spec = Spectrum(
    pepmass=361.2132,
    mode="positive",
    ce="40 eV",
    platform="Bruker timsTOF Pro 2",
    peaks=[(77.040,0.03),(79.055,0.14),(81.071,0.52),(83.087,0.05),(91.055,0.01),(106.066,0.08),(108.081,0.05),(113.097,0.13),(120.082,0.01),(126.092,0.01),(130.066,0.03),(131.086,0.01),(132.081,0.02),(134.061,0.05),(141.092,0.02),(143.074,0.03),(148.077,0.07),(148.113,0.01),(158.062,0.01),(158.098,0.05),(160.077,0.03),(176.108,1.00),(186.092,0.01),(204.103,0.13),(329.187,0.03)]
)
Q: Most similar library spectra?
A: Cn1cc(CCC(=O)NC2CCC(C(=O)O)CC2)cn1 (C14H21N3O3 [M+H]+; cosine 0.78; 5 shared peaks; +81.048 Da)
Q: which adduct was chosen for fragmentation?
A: [M+H]+
Q: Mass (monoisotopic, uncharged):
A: 360.2049
Q: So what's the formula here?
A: C20H28N2O4
Q: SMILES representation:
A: C(CC1(C(=O)NCc2cccc(NC(=O)C3CCCO3)c2)CCC1)OC
